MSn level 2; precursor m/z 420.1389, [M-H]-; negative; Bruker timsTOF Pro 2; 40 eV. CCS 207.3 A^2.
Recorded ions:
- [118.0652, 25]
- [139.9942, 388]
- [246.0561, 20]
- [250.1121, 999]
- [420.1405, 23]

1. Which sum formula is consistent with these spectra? C23H23N3O3S
2. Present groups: amide, aniline nitrogen, sulfonamide, benzene ring, pyridine
3. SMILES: CN(c1ccccc1)S(=O)(=O)c1ccc(C(=O)NCC2(c3ccncc3)CC2)cc1
